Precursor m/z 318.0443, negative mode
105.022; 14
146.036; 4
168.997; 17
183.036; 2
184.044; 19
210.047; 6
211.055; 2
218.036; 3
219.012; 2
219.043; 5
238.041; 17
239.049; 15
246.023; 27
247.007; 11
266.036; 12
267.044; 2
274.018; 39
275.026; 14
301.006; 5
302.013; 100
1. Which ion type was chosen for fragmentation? [M-H]-
2. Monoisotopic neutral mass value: 319.0524
3. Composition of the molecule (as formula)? C15H11ClFN3O2
4. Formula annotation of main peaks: 302.013 C14H6ClFN3O2-; 274.018 C13H6ClFN3O-; 238.041 C13H5FN3O-
5. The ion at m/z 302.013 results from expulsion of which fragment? CH4
6. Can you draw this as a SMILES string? COc1cc2ncnc(Nc3ccc(F)c(Cl)c3)c2cc1O
7. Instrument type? Orbitrap ID-X
8. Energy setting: NCE 60
